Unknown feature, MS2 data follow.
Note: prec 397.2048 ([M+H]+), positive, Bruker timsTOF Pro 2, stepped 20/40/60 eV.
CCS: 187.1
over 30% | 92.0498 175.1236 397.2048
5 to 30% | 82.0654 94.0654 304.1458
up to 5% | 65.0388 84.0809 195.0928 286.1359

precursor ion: C22H26FN4O2+
fragments: 304.1458 C16H19FN3O2+, 94.0654 C6H8N+, 92.0498 C6H6N+, 82.0654 C5H8N+
diagnostic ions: 84.0809 = tetrahydropyridinium (piperidine type)
formula: C22H25FN4O2
rdbe: 12
smiles: O=C(Nc1ccc(F)c(N2CCCC2=O)c1)C1CCCCN1Cc1cccnc1
name: N-[4-fluoro-3-(2-oxopyrrolidin-1-yl)phenyl]-1-[(pyridin-3-yl)methyl]piperidine-2-carboxamide
